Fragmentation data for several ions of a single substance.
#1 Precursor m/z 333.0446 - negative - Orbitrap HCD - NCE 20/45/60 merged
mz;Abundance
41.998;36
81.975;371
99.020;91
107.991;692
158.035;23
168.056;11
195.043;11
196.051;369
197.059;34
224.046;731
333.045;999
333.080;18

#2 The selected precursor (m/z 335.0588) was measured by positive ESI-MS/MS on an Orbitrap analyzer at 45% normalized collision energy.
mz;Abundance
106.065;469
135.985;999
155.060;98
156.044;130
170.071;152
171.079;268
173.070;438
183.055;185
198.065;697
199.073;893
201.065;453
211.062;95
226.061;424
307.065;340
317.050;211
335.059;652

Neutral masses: 334.0519 from 333.0446 as [M-H]-; 334.0515 from 335.0588 as [M+H]+.
{"formula": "C17H10N4O2S", "fragments": "from the [M+H]+ precursor, 307.065 C16H11N4OS+; 226.061 C12H8N3O2+; 199.073 C11H9N3O+; 198.065 C11H8N3O+; 135.985 C6H2NOS+", "smiles": "c1csc(C(=O)Nc2ccc3nc(-c4ccco4)[nH]c3c2)c1C#N"}
